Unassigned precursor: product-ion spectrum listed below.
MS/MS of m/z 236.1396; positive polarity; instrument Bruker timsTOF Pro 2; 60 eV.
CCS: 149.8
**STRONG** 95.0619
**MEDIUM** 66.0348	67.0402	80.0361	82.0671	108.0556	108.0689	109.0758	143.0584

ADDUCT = [M+H-CH3OH]+
NEUTRAL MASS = 267.1583
PRECURSOR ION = C12H18N3O2+
FRAGMENTS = 95.0619 C5H7N2+, 67.0402 C4H5N+, 66.0348 C4H4N+
FORMULA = C13H21N3O3
RDBE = 5
GROUPS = amide, methoxy, pyrrolidine, pyrazole
SMILES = COCC1CC(OC)CN1C(=O)Cc1ccnn1C
